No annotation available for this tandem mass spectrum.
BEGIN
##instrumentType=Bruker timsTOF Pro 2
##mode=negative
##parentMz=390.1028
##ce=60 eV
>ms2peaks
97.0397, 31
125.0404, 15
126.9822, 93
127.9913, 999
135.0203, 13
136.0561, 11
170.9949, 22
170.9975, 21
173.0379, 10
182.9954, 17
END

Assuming [M-H]-, subtracting the adduct gives 390.1028 + 1.0073 = 391.1101 Da for the neutral.
Only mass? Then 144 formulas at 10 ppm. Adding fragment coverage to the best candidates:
C19H19ClFN3O3 +0.5 ppm, 100%
C14H16F3N5O5 -0.7 ppm, 100%
C12H21N7O4S2 +1.1 ppm, 100%
C17H15F2N5O4 +2.2 ppm, 100%
C15H20F3N5S2 -2.9 ppm, 100%
Explained-intensity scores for C19H19ClFN3O3 and C14H16F3N5O5 are indistinguishable; the molecular formula is C19H19ClFN3O3 (+0.5 ppm, RDBE 11).
The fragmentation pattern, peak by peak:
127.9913 C5H3ClNO-, loss of C14H15FN2O2
97.0397 C4H5N2O-, loss of C15H13ClFNO2
Structure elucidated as CCOc1ncc(C(=O)NC2CCN(Cc3ccc(F)cc3)C2=O)cc1Cl; its formula is C19H19ClFN3O3.
